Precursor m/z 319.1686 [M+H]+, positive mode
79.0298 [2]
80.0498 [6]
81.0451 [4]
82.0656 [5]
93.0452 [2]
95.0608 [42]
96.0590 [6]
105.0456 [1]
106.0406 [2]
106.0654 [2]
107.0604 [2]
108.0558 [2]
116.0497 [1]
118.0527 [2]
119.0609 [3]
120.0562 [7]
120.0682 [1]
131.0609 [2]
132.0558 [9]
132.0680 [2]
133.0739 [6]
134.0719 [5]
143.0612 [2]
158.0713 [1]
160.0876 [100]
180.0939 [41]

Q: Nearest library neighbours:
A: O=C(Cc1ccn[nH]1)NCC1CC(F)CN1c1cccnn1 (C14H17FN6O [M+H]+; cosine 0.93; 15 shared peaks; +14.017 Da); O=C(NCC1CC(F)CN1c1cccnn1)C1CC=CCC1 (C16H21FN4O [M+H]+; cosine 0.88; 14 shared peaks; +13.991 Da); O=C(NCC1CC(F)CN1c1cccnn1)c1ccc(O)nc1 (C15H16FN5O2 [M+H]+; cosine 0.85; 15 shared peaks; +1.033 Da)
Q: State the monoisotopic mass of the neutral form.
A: 318.1604
Q: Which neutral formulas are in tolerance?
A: C14H23F5O2 (-1.6 ppm), C15H19FN6O (+2.8 ppm), C11H25ClF2N4O2 (-6.6 ppm); 33 CHNOPSFCl formulas within 10 ppm
Q: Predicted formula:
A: C15H19FN6O
Q: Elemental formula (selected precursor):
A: C15H20FN6O+
Q: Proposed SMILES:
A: Cn1cc(CC(=O)NCC2CC(F)CN2c2cccnn2)cn1
Q: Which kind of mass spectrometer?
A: Bruker timsTOF Pro 2
Q: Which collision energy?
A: 60 eV
Q: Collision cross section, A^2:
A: 173.8
